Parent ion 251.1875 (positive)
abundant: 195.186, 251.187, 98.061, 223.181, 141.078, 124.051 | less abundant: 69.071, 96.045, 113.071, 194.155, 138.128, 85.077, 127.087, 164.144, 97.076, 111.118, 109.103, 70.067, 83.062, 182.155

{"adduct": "[M+H]+", "neutral_mass": "250.1794", "candidate_formulas": "C10H23FN4O2 (-1.1 ppm), C11H27N2O2P (-3.2 ppm), C13H22N4O (+3.4 ppm), C12H27ClN2O (-3.9 ppm), C12H26O5 (+8.8 ppm)", "formula": "C13H22N4O", "fragments": "141.078 C5H9N4O+, 124.051 C5H6N3O+, 98.061 C5H8NO+", "smiles": "Cc1c(C(=O)NCC2CCCC2(C)C)nnn1C", "name": "N-[(2,2-dimethylcyclopentyl)methyl]-1,5-dimethyl-1H-1,2,3-triazole-4-carboxamide", "instrument": "Bruker timsTOF Pro 2", "collision_energy": "20/40/60 eV combined", "ccs": "164.2"}
